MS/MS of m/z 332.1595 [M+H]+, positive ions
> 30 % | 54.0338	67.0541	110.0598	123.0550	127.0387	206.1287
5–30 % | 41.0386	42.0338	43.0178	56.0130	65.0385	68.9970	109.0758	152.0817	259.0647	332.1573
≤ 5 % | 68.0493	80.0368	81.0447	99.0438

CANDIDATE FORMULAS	C12H21F4N3O3 (+1.0 ppm), C17H24ClF2NO (+2.3 ppm), C17H21N3O4 (-3.0 ppm), C9H23ClFN7O3 (-3.8 ppm), C17H27ClFNS (-4.4 ppm); 19 CHNOPSFCl formulas within 5 ppm
FORMULA	C17H21N3O4
FRAGMENTS	206.1287 C11H16N3O+; 152.0817 C7H10N3O+; 127.0387 C6H7O3+; 123.0550 C6H7N2O+; 110.0598 C6H8NO+; 67.0541 C5H7+; 56.0130 C2H2NO+; 54.0338 C3H4N+
SMILES	Cc1cc(C(=O)N2CCC(Oc3cc(C)oc(=O)c3)CC2)n(C)n1
INSTRUMENT	Orbitrap ID-X, MSn scans merged into one pseudo-MS2
COLLISION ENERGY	merged NCE 20/30/40/60
